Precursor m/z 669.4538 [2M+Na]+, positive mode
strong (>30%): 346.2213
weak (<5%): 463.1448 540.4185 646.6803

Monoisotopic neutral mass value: 323.2321
Empirical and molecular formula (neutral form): C16H29N5O2
Instrument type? Bruker timsTOF Pro 2
Which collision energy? 40 eV
Collision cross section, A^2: 264.6
